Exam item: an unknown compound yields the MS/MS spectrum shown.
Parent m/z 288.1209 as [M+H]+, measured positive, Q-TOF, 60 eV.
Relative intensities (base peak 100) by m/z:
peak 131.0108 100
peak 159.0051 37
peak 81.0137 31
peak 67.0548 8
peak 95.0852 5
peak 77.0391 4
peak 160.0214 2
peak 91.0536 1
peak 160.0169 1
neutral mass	287.1133
precursor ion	C14H17F3NO2+
fragments	159.0051 C7H2F3O+; 131.0108 C6H2F3+; 67.0548 C5H7+
diagnostic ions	77.0391 = phenyl
formula	C14H16F3NO2
rdbe	6
groups	amide, alcohol, benzene ring, aryl fluoride
smiles	O=C(NCC(O)C1CCCC1)c1cc(F)c(F)c(F)c1
